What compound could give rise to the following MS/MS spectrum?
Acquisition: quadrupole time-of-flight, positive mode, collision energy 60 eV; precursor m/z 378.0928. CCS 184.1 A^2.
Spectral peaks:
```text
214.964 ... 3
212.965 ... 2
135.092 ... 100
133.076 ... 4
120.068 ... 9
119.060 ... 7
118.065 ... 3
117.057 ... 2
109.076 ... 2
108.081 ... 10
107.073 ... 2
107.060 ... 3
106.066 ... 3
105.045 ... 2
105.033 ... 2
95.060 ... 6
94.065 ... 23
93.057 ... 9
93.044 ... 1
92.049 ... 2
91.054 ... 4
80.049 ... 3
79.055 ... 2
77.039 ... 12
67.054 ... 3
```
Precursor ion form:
[M+H]+
Exact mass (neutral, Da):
377.0851
Which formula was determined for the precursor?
C16H21BrN5O+
Fragmentation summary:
135.092 C8H11N2+; 108.081 C7H10N+; 94.065 C6H8N+
Determine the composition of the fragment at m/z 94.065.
C6H8N+
Product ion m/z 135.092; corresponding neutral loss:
C8H10BrN3O
Assigned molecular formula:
C16H20BrN5O
Structure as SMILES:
CN(C(=O)c1[nH]nc(C2CC2)c1Br)C1CCCc2c1cnn2C
